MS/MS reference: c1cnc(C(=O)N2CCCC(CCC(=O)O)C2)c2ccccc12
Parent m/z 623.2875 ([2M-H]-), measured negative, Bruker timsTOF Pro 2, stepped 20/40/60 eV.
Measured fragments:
strong (>30%): 311.139
medium (5-30%): 239.156
Ion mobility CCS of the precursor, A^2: 239.7
